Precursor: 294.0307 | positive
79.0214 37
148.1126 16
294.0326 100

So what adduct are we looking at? [M+Na]+. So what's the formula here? C12H11ClFNO3. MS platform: Orbitrap ID-X. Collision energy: 20% (normalized).
